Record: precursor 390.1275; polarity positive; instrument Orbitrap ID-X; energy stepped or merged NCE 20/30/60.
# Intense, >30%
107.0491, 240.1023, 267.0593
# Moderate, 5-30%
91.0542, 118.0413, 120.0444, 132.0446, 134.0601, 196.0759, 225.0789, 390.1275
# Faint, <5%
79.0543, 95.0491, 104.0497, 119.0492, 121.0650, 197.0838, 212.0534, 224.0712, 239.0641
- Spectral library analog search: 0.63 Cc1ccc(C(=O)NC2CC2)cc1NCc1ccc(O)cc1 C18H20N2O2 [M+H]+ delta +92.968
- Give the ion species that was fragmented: [M+H]+
- Monoisotopic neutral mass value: 389.1198
- Which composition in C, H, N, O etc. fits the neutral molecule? C22H19N3O2S
- Formula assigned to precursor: C22H20N3O2S+
- Major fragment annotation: 267.0593 C15H11N2OS+; 107.0491 C7H7O+; 91.0542 C7H7+
- Which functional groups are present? methoxy; benzene ring
- SMILES: COc1ccccc1-c1nc(=Nc2ccccc2)sn1-c1ccccc1OC
